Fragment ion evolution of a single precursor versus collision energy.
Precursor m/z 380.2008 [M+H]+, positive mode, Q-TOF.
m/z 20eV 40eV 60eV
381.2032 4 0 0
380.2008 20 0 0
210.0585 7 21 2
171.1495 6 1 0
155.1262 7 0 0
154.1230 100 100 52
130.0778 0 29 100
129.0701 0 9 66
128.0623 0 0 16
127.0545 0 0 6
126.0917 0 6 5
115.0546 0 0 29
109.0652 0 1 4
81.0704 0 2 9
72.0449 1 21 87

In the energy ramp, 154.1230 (C9H16NO+) starts as the base peak and 130.0778 (C10H10+) ends as it.
Exercise: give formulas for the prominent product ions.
210.0585 C10H12NO2S+, 154.1230 C9H16NO+, 130.0778 C10H10+, 129.0701 C10H9+, 128.0623 C10H8+, 115.0546 C9H7+, 72.0449 C3H6NO+
What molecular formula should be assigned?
C19H29N3O3S
Which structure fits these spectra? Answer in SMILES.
CN(C)C(=O)C1CCCC(NC2CCCc3ccc(S(N)(=O)=O)cc32)C1
Compound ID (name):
N,N-dimethyl-3-[(7-sulfamoyl-1,2,3,4-tetrahydronaphthalen-1-yl)amino]cyclohexane-1-carboxamide
